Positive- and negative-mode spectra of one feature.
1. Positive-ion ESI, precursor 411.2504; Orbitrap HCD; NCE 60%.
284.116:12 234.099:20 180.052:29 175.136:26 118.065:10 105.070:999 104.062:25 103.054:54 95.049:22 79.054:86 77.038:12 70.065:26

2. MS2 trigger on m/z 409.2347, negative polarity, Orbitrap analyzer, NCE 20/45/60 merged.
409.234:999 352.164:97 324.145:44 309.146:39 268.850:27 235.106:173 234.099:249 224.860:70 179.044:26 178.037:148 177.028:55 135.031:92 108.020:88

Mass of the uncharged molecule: 410.2431 from 411.2504 as [M+H]+, 410.2420 from 409.2347 as [M-H]-.
Based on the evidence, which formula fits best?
C22H30N6O2
Note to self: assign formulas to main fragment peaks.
from the [M-H]- precursor, 352.164 C18H20N6O2-, 235.106 C10H13N5O2-, 234.099 C10H12N5O2-, 178.037 C6H4N5O2-, 135.031 C5H3N4O-
Compound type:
Organoheterocyclic compounds / Pteridines and derivatives
SMILES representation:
CCCCOc1nc(N)c2c(n1)N(Cc1cccc(CN3CCCC3)c1)CC(=O)N2
Which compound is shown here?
Vesatolimod
